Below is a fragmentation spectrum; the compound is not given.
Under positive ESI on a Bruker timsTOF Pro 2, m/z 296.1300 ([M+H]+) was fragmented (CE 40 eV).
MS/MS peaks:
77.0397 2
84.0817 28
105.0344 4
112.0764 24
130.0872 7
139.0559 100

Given [M+H]+, one obtains M = 296.1300 - 1.0073 = 295.1227 Da.
Against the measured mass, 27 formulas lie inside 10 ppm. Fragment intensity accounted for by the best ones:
C15H18FNO4 +2.5 ppm, 100%
C15H21NO3S -5.1 ppm, 100%
C18H17NO3 +6.4 ppm, 100%
Coverage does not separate C15H18FNO4 from C18H17NO3; the formula is C15H18FNO4 (+2.5 ppm, RDBE 7).
Subformula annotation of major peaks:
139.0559 C8H8FO+, loss of C7H11NO3
130.0872 C6H12NO2+, loss of C9H7FO2
112.0764 C6H10NO+, loss of C9H9FO3
84.0817 C5H10N+, loss of C10H9FO4; tetrahydropyridinium (piperidine type)
Substructure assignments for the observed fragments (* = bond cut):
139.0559 *Cc1ccc(OC)c(F)c1
130.0872 *N1CCCC(C(=O)O)C1
84.0817 *C1CCCN(*)C1
Thus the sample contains 1-[2-(3-fluoro-4-methoxyphenyl)acetyl]piperidine-3-carboxylic acid (C15H18FNO4), drawn as c1c(CC(=O)N2CCCC(C(=O)O)C2)ccc(OC)c1F.
